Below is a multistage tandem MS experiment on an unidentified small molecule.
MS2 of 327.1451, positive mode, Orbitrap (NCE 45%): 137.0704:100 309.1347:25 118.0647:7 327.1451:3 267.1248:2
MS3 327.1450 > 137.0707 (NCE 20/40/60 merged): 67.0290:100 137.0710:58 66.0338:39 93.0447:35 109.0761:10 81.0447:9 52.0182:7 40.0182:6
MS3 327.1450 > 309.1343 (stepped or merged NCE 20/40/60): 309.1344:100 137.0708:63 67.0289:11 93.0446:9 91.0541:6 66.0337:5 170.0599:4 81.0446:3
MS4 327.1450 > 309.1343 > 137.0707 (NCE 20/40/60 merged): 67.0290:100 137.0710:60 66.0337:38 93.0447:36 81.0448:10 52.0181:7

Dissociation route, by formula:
C17H19N4O3+ -(H2O)-> C17H17N4O2+
Identify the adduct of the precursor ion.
[M+H]+
Molecular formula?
C17H18N4O3
Inferred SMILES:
CC(=O)c1ccc(NC(=O)c2cc(N3CCOCC3)ncn2)cc1
